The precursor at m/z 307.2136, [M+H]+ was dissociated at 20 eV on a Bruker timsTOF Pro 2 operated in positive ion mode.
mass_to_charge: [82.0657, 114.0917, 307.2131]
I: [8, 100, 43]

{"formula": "C16H26N4O2", "smiles": "COC1CC(C(=O)N2CCC(Cn3cccn3)CC2)N(C)C1"}
